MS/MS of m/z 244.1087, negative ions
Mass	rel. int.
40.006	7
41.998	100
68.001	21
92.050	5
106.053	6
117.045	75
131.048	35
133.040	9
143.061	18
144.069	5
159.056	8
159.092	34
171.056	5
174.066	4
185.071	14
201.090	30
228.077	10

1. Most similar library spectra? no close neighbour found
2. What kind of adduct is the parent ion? [M-H]-
3. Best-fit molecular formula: C13H15N3O2
4. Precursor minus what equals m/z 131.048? C6H9O2
5. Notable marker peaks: 41.998 = cyanate
6. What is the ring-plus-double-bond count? 8
7. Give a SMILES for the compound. CC(=O)Nc1ccc(C2=NNC(=O)CC2C)cc1
8. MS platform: Orbitrap ID-X
9. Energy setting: NCE 60
